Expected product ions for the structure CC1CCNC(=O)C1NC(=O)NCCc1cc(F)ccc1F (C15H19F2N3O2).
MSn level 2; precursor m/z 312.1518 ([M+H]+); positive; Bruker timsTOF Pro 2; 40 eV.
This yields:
{"mass_to_charge": [130.100, 129.103, 127.088, 112.076, 111.093, 84.081], "I": [2, 73, 3, 3, 24, 100], "label": ["C5H12N3O+", "C6H13N2O+", "C6H11N2O+", "C6H10NO+", "C6H11N2+", "C5H10N+"]}
CCS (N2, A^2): 251.9
